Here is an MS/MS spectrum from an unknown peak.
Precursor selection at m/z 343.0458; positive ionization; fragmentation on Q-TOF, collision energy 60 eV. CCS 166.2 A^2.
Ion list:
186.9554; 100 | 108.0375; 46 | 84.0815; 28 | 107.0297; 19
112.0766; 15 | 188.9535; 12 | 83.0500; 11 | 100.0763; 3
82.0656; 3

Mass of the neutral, [M+H]+ basis: 343.0458 - 1.0073 = 342.0385 Da
The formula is C14H16BrFN2O2 (+1.8 ppm, RDBE 7).
Annotated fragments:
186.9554 C7H5BrF+, loss of C7H12N2O2
112.0766 C6H10NO+, loss of C8H7BrFNO
108.0375 C7H5F+, loss of C7H12BrN2O2
107.0297 C7H4F+, loss of C7H13BrN2O2
100.0763 C5H10NO+, loss of C9H7BrFNO
84.0815 C5H10N+, loss of C9H7BrFNO2
83.0500 C5H7O+, loss of C9H10BrFN2O
Fragmentation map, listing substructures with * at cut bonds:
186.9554 *Cc1ccc(F)cc1Br
108.0375 *Cc1ccc(F)cc1*
107.0297 *Cc1ccc(F)cc1*
84.0815 *C1CN(*)CC1C
Record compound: (3S,4S)-1-[2-(2-bromo-4-fluorophenyl)acetyl]-4-methylpyrrolidine-3-carboxamide [C14H16BrFN2O2] CC1CN(C(=O)Cc2ccc(F)cc2Br)CC1C(N)=O
